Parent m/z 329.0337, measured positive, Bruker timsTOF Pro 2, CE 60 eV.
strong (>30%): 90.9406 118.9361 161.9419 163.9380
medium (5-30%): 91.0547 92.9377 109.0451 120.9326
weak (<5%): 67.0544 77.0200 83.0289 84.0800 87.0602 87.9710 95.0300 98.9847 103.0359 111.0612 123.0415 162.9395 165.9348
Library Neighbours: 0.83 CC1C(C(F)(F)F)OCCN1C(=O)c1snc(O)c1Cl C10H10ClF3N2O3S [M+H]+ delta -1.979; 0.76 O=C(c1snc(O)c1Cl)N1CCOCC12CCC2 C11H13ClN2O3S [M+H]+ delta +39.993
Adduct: [M+H]+
Formula: C11H12ClF3N2O2S
Fragments: 161.9419 C4HClNO2S+, 103.0359 C5H5F2+, 83.0289 C5H4F+
Rdbe: 5
Groups: amide; piperidine; trifluoromethyl; aryl chloride
Smiles: C1CC(CC(F)(F)F)CN(C(=O)c2snc(O)c2Cl)C1
Name: 4-chloro-5-[3-(2,2,2-trifluoroethyl)piperidine-1-carbonyl]-1,2-thiazol-3-ol
